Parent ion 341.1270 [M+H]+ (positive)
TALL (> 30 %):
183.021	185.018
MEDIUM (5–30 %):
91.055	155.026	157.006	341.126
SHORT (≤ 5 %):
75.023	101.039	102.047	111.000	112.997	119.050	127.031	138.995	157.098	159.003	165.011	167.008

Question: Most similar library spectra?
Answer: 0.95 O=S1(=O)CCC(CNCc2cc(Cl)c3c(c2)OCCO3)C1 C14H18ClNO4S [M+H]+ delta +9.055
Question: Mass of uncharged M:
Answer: 340.1190
Question: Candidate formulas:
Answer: C16H21ClN2O4 (+2.2 ppm), C14H23ClF2N2OS (+2.8 ppm), C16H21ClF4O (-5.8 ppm); 72 CHNOPSFCl formulas within 10 ppm
Question: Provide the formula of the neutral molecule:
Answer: C16H21ClN2O4
Question: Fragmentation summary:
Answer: 183.021 C9H8ClO2+; 157.006 C7H6ClO2+; 91.055 C7H7+
Question: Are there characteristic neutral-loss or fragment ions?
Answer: 91.055 = benzyl/tropylium
Question: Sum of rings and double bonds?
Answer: 7
Question: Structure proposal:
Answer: C1(CN(CC(N)=O)Cc2cc(Cl)c3c(c2)OCCO3)CCCO1
Question: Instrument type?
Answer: Bruker timsTOF Pro 2
Question: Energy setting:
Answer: stepped 20/40/60 eV
Question: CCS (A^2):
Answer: 179.5
